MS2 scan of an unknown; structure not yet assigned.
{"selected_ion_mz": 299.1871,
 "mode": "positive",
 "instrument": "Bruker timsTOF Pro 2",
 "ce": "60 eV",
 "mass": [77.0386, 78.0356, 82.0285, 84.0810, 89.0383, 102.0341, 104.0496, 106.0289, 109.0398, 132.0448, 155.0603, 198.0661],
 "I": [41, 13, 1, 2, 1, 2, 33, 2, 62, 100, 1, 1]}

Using [M+H]+, the arithmetic 299.1871 - 1.0073 gives 298.1798 Da for M.
Neutral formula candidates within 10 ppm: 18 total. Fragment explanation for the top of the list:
C9H24ClFN8 +0.6 ppm, 64%
C17H22N4O +1.6 ppm, 100%
C14H23FN4O2 -2.3 ppm, 60%
C10H19FN10 +6.7 ppm, 100%
Coverage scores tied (C17H22N4O, C10H19FN10); formula set to C17H22N4O (+1.6 ppm, RDBE 9).
Formulas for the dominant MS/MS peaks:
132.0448 C8H6NO+, loss of C9H17N3
109.0398 C5H5N2O+, loss of C12H18N2
104.0496 C7H6N+, loss of C10H17N3O
77.0386 C6H5+, loss of C11H18N4O; phenyl
Annotation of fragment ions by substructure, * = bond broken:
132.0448 *Cc1cccc(NC(*)=O)c1
109.0398 *C(=O)c1cnn(C)c1
104.0496 *Cc1cccc(N*)c1
77.0386 *c1cccc(*)c1
Output: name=1-methyl-N-{3-[(piperidin-1-yl)methyl]phenyl}-1H-pyrazole-4-carboxamide; formula=C17H22N4O; smiles=Cn1cc(C(=O)Nc2cccc(CN3CCCCC3)c2)cn1
